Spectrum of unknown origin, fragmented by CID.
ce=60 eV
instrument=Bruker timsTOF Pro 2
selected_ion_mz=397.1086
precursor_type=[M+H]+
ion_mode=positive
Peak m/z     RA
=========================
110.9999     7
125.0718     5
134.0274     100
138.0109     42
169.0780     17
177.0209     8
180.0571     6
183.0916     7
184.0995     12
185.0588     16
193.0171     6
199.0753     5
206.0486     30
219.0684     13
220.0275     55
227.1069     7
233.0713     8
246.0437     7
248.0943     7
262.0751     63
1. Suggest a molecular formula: C17H21ClN4O3S
2. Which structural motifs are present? amide; sulfonamide; benzene ring; pyrazole; aryl chloride
3. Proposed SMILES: CC(C)c1c(NC(=O)CN2CCCS2(=O)=O)cnn1-c1ccc(Cl)cc1
4. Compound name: N-[1-(4-chlorophenyl)-5-(propan-2-yl)-1H-pyrazol-4-yl]-2-(1,1-dioxo-1lambda6,2-thiazolidin-2-yl)acetamide
